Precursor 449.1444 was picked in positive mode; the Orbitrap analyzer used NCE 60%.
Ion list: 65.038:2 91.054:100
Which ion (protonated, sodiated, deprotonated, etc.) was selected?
[M+H]+
Empirical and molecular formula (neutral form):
C24H21FN4O2S
Any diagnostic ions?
91.054 = benzyl/tropylium
Give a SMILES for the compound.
CCC(Sc1nc2ncccc2c(=O)n1Cc1ccccc1)C(=O)Nc1ccc(F)cc1
